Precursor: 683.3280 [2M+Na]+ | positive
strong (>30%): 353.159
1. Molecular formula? C17H22N4O3
2. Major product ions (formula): 353.159 C17H22N4NaO3+
3. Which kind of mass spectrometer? Bruker timsTOF Pro 2
4. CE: 20 eV
5. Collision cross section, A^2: 252.9
